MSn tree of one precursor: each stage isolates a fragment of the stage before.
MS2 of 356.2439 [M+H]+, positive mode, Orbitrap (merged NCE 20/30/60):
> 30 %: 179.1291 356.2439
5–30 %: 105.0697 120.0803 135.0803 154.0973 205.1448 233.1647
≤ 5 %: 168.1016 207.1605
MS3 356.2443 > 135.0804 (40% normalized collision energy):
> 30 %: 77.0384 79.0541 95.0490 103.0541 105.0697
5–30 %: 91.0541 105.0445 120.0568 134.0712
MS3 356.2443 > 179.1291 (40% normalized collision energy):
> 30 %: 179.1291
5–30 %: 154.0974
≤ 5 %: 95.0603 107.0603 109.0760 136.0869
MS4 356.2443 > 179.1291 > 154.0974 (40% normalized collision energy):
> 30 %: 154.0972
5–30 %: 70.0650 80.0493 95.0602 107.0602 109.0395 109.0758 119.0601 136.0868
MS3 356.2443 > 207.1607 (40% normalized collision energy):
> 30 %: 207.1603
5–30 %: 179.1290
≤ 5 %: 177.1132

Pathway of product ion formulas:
C20H30N5O+ -(C11H19N5)-> C9H11O+
C20H30N5O+ -(C11H15NO)-> C9H15N4+
C20H30N5O+ -(C9H11NO)-> C11H19N4+
formula	C20H29N5O
smiles	COc1ccc(CCN2CCN(c3nc(C)cc(N(C)C)n3)CC2)cc1
